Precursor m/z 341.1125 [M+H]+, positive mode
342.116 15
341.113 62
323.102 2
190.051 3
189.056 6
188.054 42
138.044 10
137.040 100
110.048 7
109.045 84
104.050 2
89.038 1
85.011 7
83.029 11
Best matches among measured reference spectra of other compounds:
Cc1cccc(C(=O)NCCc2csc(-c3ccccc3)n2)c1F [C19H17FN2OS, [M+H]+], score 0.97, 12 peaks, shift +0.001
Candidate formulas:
C19H17FN2OS (+1.9 ppm), C18H22ClFOS (-3.4 ppm), C12H18F2N2O7 (-8.8 ppm); 86 CHNOPSFCl formulas within 10 ppm
Formula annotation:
C19H17FN2OS
Precursor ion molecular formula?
C19H18FN2OS+
Assign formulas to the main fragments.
137.040 C8H6FO+, 109.045 C7H6F+
Which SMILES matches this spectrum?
C(Cc1csc(-c2ccccc2)n1)NC(=O)c1cccc(F)c1C
Instrument:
Bruker timsTOF Pro 2
Collision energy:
20/40/60 eV combined
Collision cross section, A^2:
178.8
